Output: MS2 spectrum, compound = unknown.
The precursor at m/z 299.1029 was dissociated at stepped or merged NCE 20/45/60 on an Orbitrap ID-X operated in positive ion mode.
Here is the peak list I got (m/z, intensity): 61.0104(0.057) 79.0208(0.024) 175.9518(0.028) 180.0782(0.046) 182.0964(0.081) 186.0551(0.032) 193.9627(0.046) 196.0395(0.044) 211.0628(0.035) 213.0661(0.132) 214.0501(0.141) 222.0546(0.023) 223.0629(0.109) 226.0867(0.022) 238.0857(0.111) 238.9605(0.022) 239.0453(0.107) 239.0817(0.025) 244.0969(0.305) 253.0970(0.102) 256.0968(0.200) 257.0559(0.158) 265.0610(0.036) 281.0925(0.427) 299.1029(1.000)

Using [M+H]+, the arithmetic 299.1029 - 1.0073 gives 298.0956 Da for M.
Searched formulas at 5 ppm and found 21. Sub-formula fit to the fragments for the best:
C8H16ClFN6O3 -0.1 ppm, 80%
C16H14N2O4 +0.9 ppm, 86%
C8H15F5N2O4 +1.4 ppm, 48%
C14H16F2N2OS +1.6 ppm, 67%
Best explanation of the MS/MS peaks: C16H14N2O4 (+0.9 ppm, RDBE 11).
Observed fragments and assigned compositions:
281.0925 C16H13N2O3+, loss of water (H2O)
257.0559 C13H9N2O4+, loss of propene (C3H6)
256.0968 C15H14NO3+, loss of CHNO
238.0857 C15H12NO2+, loss of CH3NO2
223.0629 C14H9NO2+, loss of C2H6NO2
214.0501 C12H8NO3+, loss of C4H7NO
213.0661 C12H9N2O2+, loss of C4H6O2
These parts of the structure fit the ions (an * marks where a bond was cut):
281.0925 *C(=O)c1cc2c(=O)c3cc(C(C)C)ccc3oc2nc1N
257.0559 *c1ccc2oc3nc(N)c(C(=O)O)cc3c(=O)c2c1
238.0857 *c1cc2c(=O)c3cc(C(C)C)ccc3oc2nc1*
213.0661 *c1ccc2oc3nc(N)c(*)cc3c(=O)c2c1
Identity: amlexanox, C16H14N2O4, structure CC(C)c1ccc2oc3nc(N)c(C(=O)O)cc3c(=O)c2c1.
What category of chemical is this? 1-benzopyrans
